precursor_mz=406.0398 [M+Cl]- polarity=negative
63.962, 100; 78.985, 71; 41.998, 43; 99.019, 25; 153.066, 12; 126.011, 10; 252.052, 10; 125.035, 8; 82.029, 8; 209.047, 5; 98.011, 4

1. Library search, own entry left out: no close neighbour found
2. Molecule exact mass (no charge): 371.0707
3. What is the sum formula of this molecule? C15H18ClN3O4S
4. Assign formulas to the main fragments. 41.998 CNO-
5. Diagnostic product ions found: 41.998 = cyanate
6. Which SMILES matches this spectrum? O=C(CN1CCN(c2cccc(Cl)c2)C1=O)NC1CCS(=O)(=O)C1
7. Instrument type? Orbitrap ID-X
8. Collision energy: NCE 60%
